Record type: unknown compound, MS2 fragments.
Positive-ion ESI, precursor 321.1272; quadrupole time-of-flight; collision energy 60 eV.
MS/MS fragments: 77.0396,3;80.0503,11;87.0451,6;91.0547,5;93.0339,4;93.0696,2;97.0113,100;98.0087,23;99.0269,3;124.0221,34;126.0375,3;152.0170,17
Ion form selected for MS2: [M+H]+. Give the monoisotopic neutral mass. 320.1195. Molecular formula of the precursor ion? C16H21N2O3S+. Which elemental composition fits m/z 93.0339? C6H5O+. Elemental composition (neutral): C16H20N2O3S. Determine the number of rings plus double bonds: 8. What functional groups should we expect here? ester, amide, methoxy, thiazole. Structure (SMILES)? COC(=O)C1C2CCC(C2)C1NC(=O)c1scnc1C1CC1.
